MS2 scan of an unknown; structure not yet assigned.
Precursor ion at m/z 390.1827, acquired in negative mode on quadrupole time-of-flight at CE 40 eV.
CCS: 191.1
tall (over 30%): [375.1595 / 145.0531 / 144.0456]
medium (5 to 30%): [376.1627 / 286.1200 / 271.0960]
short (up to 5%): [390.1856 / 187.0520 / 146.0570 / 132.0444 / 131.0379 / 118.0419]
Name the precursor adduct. [M-H]-
Mass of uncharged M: 391.1896
Give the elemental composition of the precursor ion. C23H24N3O3-
Fragment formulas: 375.1595 C22H21N3O3-; 286.1200 C15H16N3O3-; 271.0960 C14H13N3O3-; 145.0531 C9H7NO-; 144.0456 C9H6NO-
Q: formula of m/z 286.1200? C15H16N3O3-
Which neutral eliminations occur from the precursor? CH3 (a methyl radical) to 375.1595
Identify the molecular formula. C23H25N3O3
RDB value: 13
What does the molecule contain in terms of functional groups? amide, lactam, methoxy, benzene ring, indole
Can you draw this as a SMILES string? COc1ccc2[nH]cc(CC(=O)NC3CCN(Cc4ccc(C)cc4)C3=O)c2c1
